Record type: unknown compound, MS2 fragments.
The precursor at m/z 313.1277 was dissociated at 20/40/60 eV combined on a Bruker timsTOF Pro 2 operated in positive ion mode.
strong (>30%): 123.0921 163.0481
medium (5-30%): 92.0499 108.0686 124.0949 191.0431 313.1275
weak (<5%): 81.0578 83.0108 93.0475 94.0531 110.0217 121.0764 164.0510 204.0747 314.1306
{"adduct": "[M+H]+", "neutral_mass": "312.1198", "precursor_ion": "C14H16F3N4O+", "formula": "C14H15F3N4O", "groups": "amide; pyridine; pyrazole; trifluoromethyl", "smiles": "Cc1cccc(N(C)C(=O)Cc2ccn(CC(F)(F)F)n2)n1"}
